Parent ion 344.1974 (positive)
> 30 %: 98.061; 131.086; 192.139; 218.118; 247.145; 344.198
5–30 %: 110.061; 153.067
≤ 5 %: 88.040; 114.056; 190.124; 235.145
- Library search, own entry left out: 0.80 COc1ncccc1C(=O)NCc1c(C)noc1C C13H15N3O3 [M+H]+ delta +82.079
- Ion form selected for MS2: [M+H]+
- Anyone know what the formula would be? C19H25N3O3
- Which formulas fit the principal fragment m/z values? 247.145 C14H19N2O2+; 218.118 C13H16NO2+; 192.139 C12H18NO+; 131.086 C10H11+; 98.061 C5H8NO+
- Candidate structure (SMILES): Cc1noc(C)c1CNC(=O)N1CCOC(CCc2ccccc2)C1
- Name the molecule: N-[(3,5-dimethyl-1,2-oxazol-4-yl)methyl]-2-(2-phenylethyl)morpholine-4-carboxamide
- Which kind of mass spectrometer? Bruker timsTOF Pro 2
- Which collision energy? 20 eV
- CCS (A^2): 172.6
